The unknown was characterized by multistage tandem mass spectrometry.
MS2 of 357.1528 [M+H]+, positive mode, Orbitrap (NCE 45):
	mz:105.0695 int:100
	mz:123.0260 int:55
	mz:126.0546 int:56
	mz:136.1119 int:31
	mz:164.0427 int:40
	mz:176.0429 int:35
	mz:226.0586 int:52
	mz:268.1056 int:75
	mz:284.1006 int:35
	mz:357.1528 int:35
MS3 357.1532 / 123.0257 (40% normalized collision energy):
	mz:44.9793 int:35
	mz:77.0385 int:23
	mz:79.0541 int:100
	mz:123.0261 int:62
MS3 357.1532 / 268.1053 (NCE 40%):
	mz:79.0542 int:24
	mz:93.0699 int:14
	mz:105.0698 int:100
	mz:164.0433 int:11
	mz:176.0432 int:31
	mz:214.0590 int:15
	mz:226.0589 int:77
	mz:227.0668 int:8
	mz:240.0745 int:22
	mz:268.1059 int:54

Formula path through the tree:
C16H20F3N4O2+, minus C3H7NO2 gives C13H13F3N3+
Question: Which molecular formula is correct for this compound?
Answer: C16H19F3N4O2
Question: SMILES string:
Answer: C1OC2(CC3CCC(C2)N3c2nccc(C(F)(F)F)n2)CN(C)C1=O
